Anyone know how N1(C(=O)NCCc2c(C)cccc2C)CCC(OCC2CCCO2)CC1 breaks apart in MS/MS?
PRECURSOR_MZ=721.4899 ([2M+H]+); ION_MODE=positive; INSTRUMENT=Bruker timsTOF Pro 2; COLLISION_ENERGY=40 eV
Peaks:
```text
(361.2493 100) = C21H33N2O3+
(259.1813 18) = C16H23N2O+
(212.1273 3) = C11H18NO3+
(186.1499 5) = C10H20NO2+
(110.0606 2) = C6H8NO+
(84.0817 7) = C5H10N+
```
CCS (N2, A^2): 279.5
